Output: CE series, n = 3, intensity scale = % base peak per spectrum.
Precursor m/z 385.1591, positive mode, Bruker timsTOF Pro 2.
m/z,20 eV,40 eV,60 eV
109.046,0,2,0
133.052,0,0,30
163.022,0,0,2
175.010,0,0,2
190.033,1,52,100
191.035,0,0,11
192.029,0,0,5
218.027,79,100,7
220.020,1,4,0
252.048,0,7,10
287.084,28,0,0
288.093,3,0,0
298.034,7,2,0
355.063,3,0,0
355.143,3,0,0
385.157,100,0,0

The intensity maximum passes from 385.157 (C21H25N2O3S+) at low energy to 190.033 (C10H8NOS+) at high energy.
What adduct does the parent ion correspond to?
[M+H-H2O]+
Main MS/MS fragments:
287.084 C15H15N2O2S+; 252.048 C15H10NOS+; 218.027 C11H8NO2S+; 190.033 C10H8NOS+; 133.052 C8H7NO+
Anyone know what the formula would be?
C21H26N2O4S
SMILES:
COc1ccc(-c2ncc(C(=O)N3CCCC3C3COCCC3(C)O)s2)cc1
